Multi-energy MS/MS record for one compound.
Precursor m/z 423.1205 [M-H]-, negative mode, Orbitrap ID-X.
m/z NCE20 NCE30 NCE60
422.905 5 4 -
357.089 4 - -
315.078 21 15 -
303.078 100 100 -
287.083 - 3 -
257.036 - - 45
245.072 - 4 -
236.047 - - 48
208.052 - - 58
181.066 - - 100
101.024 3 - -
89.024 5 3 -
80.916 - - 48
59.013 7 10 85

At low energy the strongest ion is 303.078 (C17H16ClO3-), but at high energy 181.066 (C13H9O-) outgrows it.
Q: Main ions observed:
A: 315.078 C18H16ClO3-, 303.078 C17H16ClO3-, 236.047 C15H8O3-, 181.066 C13H9O-, 59.013 C2H3O2-
Q: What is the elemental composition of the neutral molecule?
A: C21H25ClO7
Q: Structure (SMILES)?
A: C(C)Oc1ccc(Cc2cc(C3(O)OC(CO)C(O)C(O)C3O)ccc2Cl)cc1
Q: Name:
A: Dapagliflozin impurity
